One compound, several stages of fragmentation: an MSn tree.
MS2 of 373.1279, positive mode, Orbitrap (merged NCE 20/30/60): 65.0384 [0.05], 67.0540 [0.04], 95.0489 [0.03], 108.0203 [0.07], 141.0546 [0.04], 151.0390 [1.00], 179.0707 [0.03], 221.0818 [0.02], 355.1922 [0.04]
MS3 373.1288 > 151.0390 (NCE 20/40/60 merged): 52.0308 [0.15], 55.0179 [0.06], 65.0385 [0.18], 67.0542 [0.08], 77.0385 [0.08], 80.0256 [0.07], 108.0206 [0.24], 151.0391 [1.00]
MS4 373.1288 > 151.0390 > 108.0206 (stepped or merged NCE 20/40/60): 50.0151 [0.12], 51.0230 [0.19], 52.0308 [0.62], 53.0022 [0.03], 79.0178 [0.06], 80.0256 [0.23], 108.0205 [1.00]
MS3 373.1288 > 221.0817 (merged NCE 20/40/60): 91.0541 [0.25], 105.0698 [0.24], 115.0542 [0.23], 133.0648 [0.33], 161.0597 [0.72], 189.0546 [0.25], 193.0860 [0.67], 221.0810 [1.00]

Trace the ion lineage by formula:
C20H21O7+ -(C12H14O4)-> C8H7O3+ -(C2H3O)-> C6H4O2+
C20H21O7+ -(C8H8O3)-> C12H13O4+
Precursor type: [M+H]+
Molecular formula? C20H20O7
Annotated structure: COc1cc(C(=O)C2(C)OC2(C)C(=O)c2ccc(O)c(OC)c2)ccc1O
